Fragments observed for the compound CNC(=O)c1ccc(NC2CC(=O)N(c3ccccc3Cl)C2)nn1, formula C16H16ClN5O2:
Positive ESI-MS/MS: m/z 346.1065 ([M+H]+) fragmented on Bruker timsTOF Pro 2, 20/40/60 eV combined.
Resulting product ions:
(111.0002 6), (122.0352 5), (130.0658 20), (131.0727 10), (138.0110 18), (153.0776 27), (166.0427 10), (194.0370 100).
